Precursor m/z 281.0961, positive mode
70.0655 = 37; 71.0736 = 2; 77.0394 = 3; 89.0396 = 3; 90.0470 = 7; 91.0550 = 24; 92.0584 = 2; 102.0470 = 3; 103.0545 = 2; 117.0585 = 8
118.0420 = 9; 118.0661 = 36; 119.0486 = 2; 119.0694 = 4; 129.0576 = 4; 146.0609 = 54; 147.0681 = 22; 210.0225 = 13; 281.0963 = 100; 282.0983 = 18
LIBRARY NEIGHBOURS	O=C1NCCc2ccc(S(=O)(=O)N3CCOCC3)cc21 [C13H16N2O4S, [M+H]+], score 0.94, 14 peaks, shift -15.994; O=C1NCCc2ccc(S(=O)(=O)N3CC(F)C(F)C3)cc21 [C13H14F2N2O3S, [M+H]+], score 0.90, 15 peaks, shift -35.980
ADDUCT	[M+H]+
CANDIDATE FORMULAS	C13H16N2O3S (+2.4 ppm), C11H18FO5P (+4.4 ppm), C14H17O4P (+8.5 ppm); 34 CHNOPSFCl formulas within 10 ppm
FORMULA	C13H16N2O3S
FRAGMENTS	210.0225 C9H8NO3S+; 146.0609 C9H8NO+; 118.0661 C8H8N+; 118.0420 C8H6O+; 117.0585 C8H7N+; 91.0550 C7H7+; 90.0470 C7H6+; 70.0655 C4H8N+
GROUPS	lactam; sulfonamide; benzene ring; pyrrolidine
SMILES	O=C1NCCc2ccc(S(=O)(=O)N3CCCC3)cc21
INSTRUMENT	Bruker timsTOF Pro 2
COLLISION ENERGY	20/40/60 eV combined
CCS	166.0
